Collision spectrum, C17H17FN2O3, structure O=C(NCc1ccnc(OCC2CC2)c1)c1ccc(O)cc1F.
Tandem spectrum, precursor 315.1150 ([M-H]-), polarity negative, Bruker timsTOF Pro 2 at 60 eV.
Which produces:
high [above 30% of base peak]: 110.018; 111.025 | mid [5-30%]: 91.020; 105.022; 121.041; 146.024; 211.050 | low [below 5%]: 90.011; 136.020; 239.045
Collision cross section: 186.3
